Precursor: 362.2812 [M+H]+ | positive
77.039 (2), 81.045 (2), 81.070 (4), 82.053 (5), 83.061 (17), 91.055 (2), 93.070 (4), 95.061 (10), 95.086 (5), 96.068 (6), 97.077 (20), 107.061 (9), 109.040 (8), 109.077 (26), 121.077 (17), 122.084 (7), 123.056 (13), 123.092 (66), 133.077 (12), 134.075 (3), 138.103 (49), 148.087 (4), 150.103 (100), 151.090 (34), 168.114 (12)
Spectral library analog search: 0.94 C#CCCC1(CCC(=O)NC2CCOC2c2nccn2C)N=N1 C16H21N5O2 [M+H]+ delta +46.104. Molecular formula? C21H35N3O2. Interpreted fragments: 150.103 C8H12N3+; 138.103 C7H12N3+; 123.092 C7H11N2+; 109.077 C6H9N2+; 97.077 C5H9N2+. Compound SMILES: O1CCC(NC(=O)CC2CCC(C(C)(C)CC)CC2)C1c1nccn1C. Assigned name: N-[(2S,3S)-2-(1-methyl-1H-imidazol-2-yl)oxolan-3-yl]-2-[4-(2-methylbutan-2-yl)cyclohexyl]acetamide. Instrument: Bruker timsTOF Pro 2. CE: 60 eV. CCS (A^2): 201.2.
